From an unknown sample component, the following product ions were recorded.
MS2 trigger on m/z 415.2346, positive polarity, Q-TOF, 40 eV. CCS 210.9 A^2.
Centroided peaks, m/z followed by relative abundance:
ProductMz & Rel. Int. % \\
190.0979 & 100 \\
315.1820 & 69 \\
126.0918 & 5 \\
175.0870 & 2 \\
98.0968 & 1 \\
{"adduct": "[M+H]+", "formula": "C22H30N4O4", "smiles": "O(C(=O)N1CCC(c2nc(-c3c4n(c(C)cc3=O)CCC4)no2)CC1C)C(C)(C)C"}
